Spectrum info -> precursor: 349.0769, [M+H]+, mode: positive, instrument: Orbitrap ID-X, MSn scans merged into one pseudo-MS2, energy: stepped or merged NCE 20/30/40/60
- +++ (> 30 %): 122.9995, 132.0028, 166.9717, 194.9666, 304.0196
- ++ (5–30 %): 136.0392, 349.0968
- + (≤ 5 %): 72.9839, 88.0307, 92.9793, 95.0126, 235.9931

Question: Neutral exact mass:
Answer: 348.0699
Question: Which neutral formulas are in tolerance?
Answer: C17H17ClN2O2S (-0.9 ppm), C11H16ClF3N2O5 (-1.0 ppm), C14H20O6S2 (-1.5 ppm), C12H18Cl2N6S (+1.6 ppm); 56 CHNOPSFCl formulas within 5 ppm
Question: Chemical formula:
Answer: C17H17ClN2O2S
Question: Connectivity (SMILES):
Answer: CN(C)C(CNC(=O)c1sc2ccccc2c1Cl)c1ccco1
